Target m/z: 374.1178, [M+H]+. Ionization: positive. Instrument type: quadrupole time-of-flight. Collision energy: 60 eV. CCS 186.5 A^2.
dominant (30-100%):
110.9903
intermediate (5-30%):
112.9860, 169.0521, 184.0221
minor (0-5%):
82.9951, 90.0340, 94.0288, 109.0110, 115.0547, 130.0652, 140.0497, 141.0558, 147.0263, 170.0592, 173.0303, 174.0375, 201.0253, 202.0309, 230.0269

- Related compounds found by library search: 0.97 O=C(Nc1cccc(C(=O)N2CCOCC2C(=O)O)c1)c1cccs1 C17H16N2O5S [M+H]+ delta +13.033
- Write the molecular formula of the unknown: C18H19N3O4S
- Can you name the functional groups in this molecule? amide, benzene ring, morpholine, thiophene
- What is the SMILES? CNC(=O)C1CN(C(=O)c2cccc(NC(=O)c3cccs3)c2)CCO1
